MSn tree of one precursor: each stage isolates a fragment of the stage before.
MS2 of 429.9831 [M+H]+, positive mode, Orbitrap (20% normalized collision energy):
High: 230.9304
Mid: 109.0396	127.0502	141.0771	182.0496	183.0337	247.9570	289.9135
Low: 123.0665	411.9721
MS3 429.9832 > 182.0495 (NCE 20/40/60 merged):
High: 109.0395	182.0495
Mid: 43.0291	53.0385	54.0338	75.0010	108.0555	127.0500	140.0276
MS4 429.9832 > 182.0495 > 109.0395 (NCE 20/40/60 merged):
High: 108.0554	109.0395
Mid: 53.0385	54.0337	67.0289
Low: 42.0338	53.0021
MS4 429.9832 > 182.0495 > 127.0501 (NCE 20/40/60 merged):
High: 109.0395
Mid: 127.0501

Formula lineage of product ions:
C13H13IN5O2S+ -(C7H5IO2)-> C6H8N5S+
- Which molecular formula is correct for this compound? C13H12IN5O2S
- Resolved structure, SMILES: Cc1cc(C(=O)NNC(=S)NC(=O)c2ccccc2I)n[nH]1
